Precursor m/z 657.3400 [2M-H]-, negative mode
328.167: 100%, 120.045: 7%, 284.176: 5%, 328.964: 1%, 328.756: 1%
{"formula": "C18H23N3O3", "fragments": "328.167 C18H22N3O3-, 284.176 C17H22N3O-, 120.045 C7H6NO-", "smiles": "Cc1nn(C(C)(C)C)cc1C(C)NC(=O)c1cccc(C(=O)O)c1", "instrument": "Bruker timsTOF Pro 2", "collision_energy": "40 eV", "ccs": "267.3"}
